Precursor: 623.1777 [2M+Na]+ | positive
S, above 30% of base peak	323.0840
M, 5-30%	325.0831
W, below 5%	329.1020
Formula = C13H17FN2O3S
Rdbe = 6
Instrument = Bruker timsTOF Pro 2
Collision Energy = 40 eV
Ccs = 235.3
